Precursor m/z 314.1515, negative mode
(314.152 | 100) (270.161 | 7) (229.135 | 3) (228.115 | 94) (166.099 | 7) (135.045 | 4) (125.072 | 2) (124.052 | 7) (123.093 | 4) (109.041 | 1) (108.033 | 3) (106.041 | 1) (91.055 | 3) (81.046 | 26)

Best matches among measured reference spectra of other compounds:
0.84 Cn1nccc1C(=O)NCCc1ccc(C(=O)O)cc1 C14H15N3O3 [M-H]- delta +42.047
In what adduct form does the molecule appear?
[M-H]-
Anyone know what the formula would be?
C17H21N3O3
From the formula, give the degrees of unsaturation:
9
In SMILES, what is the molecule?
Cc1nn(C(C)C)cc1C(=O)NCCc1ccc(C(=O)O)cc1
MS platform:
Bruker timsTOF Pro 2
Collision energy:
stepped 20/40/60 eV
Collision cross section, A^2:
179.0
